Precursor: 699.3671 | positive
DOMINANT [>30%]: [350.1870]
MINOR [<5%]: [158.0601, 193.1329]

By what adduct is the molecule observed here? [2M+H]+
Formula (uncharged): C21H23N3O2
Determine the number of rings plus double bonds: 12
Proposed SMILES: COc1ccccc1N1CCN(C(=O)c2c(C)[nH]c3ccccc23)CC1
Which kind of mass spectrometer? Bruker timsTOF Pro 2
Which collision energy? 20 eV
Collision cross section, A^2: 276.6
